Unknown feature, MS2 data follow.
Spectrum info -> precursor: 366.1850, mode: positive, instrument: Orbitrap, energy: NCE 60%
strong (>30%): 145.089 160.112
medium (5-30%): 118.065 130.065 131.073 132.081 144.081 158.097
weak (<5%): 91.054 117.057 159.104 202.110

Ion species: [M+H]+
So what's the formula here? C18H27N3O3S
Compound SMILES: CN(C)c1ccc(C2(C(=O)NCCN3CCS(=O)(=O)CC3)CC2)cc1
